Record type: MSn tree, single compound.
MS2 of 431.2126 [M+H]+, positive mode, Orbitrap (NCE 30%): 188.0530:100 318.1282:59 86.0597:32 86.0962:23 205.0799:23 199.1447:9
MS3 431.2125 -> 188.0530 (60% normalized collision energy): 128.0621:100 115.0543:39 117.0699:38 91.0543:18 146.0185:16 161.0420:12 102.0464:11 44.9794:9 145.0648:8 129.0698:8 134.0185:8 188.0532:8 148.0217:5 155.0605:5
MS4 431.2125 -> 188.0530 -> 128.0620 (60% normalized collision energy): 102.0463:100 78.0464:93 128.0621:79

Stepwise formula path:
C22H31N4O3S+ -(C11H21N3O3)-> C11H10NS+
- Elemental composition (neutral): C22H30N4O3S
- What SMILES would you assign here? Cc1ncsc1-c1ccc(CNC(=O)C2CC(O)CN2C(=O)C(N)C(C)(C)C)cc1
